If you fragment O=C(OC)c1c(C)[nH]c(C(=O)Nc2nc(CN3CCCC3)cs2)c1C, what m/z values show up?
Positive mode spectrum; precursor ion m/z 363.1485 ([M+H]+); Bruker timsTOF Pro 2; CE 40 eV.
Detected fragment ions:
strong (>30%): 113.017 [C4H5N2S+] 180.066 [C9H10NO3+] 184.091 [C8H14N3S+]
medium (5-30%): 72.081 [C4H10N+] 138.997 [C5H3N2OS+] 210.069 [C9H12N3OS+]
weak (<5%): 70.065 [C4H8N+] 115.013
Collision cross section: 195.9
